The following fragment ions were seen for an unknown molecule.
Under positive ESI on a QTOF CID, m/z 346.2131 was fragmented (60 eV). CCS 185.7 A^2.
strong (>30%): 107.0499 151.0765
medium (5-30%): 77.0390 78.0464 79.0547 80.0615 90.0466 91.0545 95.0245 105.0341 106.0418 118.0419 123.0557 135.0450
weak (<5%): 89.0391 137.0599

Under [M+H]+, neutral M equals 346.2131 - 1.0073 = 345.2058 Da.
Only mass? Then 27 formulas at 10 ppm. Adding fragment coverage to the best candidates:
C12H27N9OS -0.3 ppm, 100%
C19H27N3O3 +1.7 ppm, 100%
C13H28N7O2P +4.7 ppm, 100%
C12H24FN9O2 +6.2 ppm, 100%
Fragment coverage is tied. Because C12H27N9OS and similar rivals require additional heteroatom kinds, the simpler C19H27N3O3 is chosen (+1.7 ppm; RDBE 8).
Candidate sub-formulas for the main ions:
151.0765 C9H11O2+, loss of C10H17N3O
135.0450 C8H7O2+, loss of C11H21N3O
107.0499 C7H7O+, loss of C12H21N3O2; hydroxybenzyl
105.0341 C7H5O+, loss of C12H23N3O2
91.0545 C7H7+, loss of C12H21N3O3; benzyl/tropylium
90.0466 C7H6+, loss of C12H22N3O3
79.0547 C6H7+, loss of C13H21N3O3
Fragment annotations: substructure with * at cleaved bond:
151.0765 *Cc1ccc(OC)c(OC)c1
135.0450 *c1ccc(OC)c(OC)c1
Final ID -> CCn1nccc1C1OCCC1CNCc1ccc(OC)c(OC)c1 | C19H27N3O3
